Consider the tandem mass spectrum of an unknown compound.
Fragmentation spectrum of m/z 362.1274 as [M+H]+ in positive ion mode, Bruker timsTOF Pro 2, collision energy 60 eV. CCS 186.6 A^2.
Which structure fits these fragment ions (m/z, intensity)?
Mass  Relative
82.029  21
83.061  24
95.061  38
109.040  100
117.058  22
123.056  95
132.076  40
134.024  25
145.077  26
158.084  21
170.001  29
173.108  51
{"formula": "C18H20ClN3O3", "groups": "carboxylic acid; amide; benzene ring; pyrazole; aryl chloride", "smiles": "Cn1cc(C(=O)Nc2ccc(Cl)c(C(=O)O)c2)c(C2CCCCC2)n1"}
